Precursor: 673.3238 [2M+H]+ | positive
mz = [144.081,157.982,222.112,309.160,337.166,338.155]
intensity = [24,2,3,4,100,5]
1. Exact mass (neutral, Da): 336.1586
2. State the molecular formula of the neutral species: C19H20N4O2
3. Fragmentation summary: 337.166 C19H21N4O2+; 144.081 C10H10N+
4. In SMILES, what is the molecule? COC(=O)Cc1cccc(NC(C)c2cn(-c3ccccc3)nn2)c1
5. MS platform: Bruker timsTOF Pro 2
6. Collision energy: 20/40/60 eV combined
7. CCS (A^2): 249.8
